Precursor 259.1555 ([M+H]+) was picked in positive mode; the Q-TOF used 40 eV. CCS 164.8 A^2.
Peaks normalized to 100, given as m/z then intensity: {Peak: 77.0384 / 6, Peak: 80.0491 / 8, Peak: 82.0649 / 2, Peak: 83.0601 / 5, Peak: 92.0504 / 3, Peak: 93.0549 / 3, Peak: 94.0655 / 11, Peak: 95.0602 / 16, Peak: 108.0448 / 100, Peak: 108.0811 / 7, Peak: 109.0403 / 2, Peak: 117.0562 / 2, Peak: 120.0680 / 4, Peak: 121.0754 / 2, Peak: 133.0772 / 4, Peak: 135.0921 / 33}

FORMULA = C14H18N4O
SMILES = Cn1cc(C2CCCN2C(=O)c2cccn2C)cn1
NAME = 1-methyl-4-[1-(1-methyl-1H-pyrrole-2-carbonyl)pyrrolidin-2-yl]-1H-pyrazole
